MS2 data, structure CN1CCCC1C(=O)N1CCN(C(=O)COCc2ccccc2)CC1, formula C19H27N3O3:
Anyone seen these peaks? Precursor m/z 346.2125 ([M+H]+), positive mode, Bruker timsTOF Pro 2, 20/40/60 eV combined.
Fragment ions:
mz: 82.066,84.081,91.055,346.213
Abundance: 57,999,93,614
Collision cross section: 173.4
